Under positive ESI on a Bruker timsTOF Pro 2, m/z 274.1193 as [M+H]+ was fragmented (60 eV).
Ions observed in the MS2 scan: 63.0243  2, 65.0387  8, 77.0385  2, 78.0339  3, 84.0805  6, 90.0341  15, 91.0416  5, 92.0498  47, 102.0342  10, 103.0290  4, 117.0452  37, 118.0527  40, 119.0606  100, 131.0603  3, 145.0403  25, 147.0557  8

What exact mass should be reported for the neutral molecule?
273.1113
What's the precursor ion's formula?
C14H16N3O3+
What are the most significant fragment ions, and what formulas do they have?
119.0606 C7H7N2+, 118.0527 C7H6N2+, 92.0498 C6H6N+
What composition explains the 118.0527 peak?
C7H6N2+
Assign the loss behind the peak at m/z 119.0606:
C7H9NO3
Substructure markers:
84.0805 = tetrahydropyridinium (piperidine type)
What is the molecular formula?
C14H15N3O3
What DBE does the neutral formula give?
9
List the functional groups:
carboxylic acid, amide, pyridine, piperidine
Please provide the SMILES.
O=C(O)C1CCCN(C(=O)c2c[nH]c3ncccc23)C1
What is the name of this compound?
1-{1H-pyrrolo[2,3-b]pyridine-3-carbonyl}piperidine-3-carboxylic acid
